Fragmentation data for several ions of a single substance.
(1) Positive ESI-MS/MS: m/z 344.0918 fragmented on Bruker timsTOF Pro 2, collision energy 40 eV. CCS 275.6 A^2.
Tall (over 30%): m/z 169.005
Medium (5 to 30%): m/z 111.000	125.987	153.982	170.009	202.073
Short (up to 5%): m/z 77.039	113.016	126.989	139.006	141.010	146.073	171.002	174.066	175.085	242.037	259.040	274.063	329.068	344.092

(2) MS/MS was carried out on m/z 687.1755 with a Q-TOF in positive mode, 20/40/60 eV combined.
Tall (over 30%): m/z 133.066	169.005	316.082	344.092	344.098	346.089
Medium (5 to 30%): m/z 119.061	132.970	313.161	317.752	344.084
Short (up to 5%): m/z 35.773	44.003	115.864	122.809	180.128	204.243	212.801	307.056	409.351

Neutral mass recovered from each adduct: 343.0845 from 344.0918 as [M+H]+, 343.0841 from 687.1755 as [2M+H]+.
Q: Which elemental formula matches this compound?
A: C16H14ClN5O2
Q: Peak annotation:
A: from the [2M+H]+ precursor, 169.005 C8H6ClO2+
Q: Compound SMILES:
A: COc1ccc(Cl)cc1C(=O)Nc1ccc(-n2cnnn2)c(C)c1
